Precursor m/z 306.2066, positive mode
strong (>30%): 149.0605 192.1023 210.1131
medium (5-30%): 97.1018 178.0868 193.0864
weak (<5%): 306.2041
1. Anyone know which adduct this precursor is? [M+H]+
2. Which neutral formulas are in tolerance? C18H27NO3 (+0.8 ppm), C11H27N7OS (-1.5 ppm), C14H23N7O (+9.6 ppm); 10 CHNOPSFCl formulas within 10 ppm
3. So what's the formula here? C18H27NO3
4. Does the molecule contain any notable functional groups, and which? amide, methoxy, benzene ring
5. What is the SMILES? COCc1cccc(C(=O)NCCOC2CCCCC2C)c1
6. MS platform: Bruker timsTOF Pro 2
7. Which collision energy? 20 eV
8. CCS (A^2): 180.8
